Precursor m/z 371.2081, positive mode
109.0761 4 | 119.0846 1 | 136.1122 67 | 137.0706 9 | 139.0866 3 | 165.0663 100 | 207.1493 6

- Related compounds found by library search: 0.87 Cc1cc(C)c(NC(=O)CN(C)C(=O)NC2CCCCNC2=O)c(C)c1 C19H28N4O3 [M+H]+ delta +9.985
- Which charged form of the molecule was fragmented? [M+H]+
- Neutral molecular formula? C20H26N4O3
- Fragment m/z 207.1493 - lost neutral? C8H8N2O2
- Proposed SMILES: Cc1cc(C)c(NC(=O)CN(C)C(=O)Nc2c(C)ccn(C)c2=O)c(C)c1
- Instrument: Bruker timsTOF Pro 2
- Collision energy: 40 eV
- CCS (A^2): 189.7
